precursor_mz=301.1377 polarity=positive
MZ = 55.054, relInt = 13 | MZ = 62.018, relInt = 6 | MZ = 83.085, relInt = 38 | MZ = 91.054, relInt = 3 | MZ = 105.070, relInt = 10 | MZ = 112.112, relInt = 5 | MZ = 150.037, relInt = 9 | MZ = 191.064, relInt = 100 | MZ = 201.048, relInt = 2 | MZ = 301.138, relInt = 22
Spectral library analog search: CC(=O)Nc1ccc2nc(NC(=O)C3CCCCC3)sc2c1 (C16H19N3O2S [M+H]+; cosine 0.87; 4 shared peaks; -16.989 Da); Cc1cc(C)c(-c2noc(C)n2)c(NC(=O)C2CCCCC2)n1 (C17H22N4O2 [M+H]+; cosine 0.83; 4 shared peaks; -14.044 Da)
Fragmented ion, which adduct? [M+H]+
Possible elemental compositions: C14H21FN2O2S (-1.2 ppm), C17H20N2OS (+2.6 ppm), C15H25O2PS (-2.9 ppm); 19 CHNOPSFCl formulas within 5 ppm
Which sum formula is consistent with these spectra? C17H20N2OS
Functional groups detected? amide; benzene ring; thiazole
Q: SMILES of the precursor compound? c1(NC(=O)C2CCCCC2)cccc(-c2csc(C)n2)c1
Instrument: Orbitrap ID-X
Which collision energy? NCE 45
